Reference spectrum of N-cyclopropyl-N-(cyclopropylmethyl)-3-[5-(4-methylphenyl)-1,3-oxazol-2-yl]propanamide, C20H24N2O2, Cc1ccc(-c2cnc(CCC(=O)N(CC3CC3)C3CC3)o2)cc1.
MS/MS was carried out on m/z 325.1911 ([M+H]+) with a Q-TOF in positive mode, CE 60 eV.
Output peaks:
#              m/z            интенсивность  отнесение
1              91.055         173            C7H7+
2              115.055        274
3              117.070        999
4              119.050        135            C8H7O+
5              131.086        29
6              172.076        65             C11H10NO+
